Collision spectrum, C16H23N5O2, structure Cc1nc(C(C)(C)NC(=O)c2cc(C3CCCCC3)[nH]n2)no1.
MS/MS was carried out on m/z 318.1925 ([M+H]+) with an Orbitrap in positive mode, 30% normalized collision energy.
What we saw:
58.065(2.9) "C3H8N+",83.060(3.8) "C4H7N2+",125.071(8.0) "C6H9N2O+",177.102(27.0) "C10H13N2O+",194.129(17.8) "C10H16N3O+",195.113(100.0),234.160(14.0) "C13H20N3O+"
